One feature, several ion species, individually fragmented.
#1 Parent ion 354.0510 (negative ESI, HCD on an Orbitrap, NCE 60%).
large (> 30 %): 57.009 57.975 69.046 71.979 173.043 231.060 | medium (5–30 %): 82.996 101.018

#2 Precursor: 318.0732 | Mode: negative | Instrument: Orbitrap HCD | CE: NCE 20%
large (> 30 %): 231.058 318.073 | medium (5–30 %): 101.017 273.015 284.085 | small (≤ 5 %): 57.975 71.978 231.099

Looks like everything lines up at 319.0816 from 354.0510 as [M+Cl]-; 319.0805 from 318.0732 as [M-H]- neutral.
Formula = C15H17N3OS2
Fragments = from the [M+Cl]- precursor, 231.060 C12H11N2OS-; 173.043 C11H9S-; 71.979 CN2S-; 57.975 CNS-; 57.009 CHN2O-
Smiles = CCNC(=S)NNC(=O)c1csc(C)c1-c1ccccc1
Name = N-ethyl-2-[(5-methyl-4-phenyl-3-thienyl)carbonyl]hydrazinecarbothioamide
